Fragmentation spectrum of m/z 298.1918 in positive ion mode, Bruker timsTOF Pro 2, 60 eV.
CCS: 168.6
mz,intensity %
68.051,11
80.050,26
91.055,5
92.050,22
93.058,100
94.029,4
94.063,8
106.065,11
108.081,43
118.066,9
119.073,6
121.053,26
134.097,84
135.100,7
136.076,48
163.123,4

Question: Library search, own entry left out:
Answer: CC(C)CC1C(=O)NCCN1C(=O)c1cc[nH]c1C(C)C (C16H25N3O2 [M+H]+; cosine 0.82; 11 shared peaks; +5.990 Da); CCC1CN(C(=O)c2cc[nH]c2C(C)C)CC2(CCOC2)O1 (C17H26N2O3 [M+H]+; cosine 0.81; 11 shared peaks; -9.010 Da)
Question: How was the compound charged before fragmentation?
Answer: [M+H]+
Question: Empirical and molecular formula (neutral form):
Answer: C18H23N3O
Question: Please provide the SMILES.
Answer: CC(C)c1[nH]ccc1C(=O)N1CCCC(c2ccccn2)C1
